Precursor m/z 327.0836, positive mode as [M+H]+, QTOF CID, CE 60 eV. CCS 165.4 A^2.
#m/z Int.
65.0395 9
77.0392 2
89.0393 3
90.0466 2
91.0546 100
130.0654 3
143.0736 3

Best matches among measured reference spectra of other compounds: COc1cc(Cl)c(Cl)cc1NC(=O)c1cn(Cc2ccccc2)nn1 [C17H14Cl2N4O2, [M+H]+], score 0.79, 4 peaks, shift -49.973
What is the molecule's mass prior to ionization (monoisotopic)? 326.0759
Candidate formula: C14H18N2O3S2
Which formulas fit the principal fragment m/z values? 91.0546 C7H7+
Any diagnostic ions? 91.0546 = benzyl/tropylium, 77.0392 = phenyl
Contained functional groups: sulfonamide, thioether, benzene ring
Output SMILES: Cc1cc(CSCc2cccc(S(=O)(=O)N(C)C)c2)no1
